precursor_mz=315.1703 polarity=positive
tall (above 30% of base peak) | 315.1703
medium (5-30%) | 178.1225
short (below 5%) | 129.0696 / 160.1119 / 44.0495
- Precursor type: [M+H]+
- Identify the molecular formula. C18H22N2O3
- SMILES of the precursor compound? Cc1noc(C)c1CC(=O)N(C)CC1Cc2ccccc2CO1
- Instrument: Orbitrap ID-X
- Which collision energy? NCE 15
